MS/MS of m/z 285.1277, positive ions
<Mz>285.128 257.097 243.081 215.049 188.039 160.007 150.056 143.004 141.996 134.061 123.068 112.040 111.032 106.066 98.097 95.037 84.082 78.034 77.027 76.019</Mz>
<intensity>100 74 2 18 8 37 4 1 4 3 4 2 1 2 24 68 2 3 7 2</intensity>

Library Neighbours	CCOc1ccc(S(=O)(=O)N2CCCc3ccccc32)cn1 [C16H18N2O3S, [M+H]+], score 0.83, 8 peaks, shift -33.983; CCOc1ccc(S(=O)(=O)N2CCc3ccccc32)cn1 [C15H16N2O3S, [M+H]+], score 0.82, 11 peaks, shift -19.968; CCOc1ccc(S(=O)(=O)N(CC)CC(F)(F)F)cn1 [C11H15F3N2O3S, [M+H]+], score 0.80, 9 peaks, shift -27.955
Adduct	[M+H]+
Neutral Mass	284.1195
Formula	C13H20N2O3S
Fragments	257.097 C11H17N2O3S+; 160.007 C5H6NO3S+; 95.037 C5H5NO+
Rdbe	5
Groups	sulfonamide, pyridine
Smiles	CCOc1ccc(S(=O)(=O)N(C(C)C)C2CC2)cn1
Instrument	Bruker timsTOF Pro 2
Collision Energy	stepped 20/40/60 eV
Ccs	164.7
